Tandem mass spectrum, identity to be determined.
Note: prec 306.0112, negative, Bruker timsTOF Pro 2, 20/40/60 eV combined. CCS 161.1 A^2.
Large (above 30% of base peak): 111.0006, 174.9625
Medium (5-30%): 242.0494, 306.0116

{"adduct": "[M-H]-", "formula": "C13H10ClN3O2S", "groups": "sulfonamide, benzene ring, imidazole, aryl chloride", "smiles": "O=S(=O)(Nc1nc2ccccc2[nH]1)c1cccc(Cl)c1"}
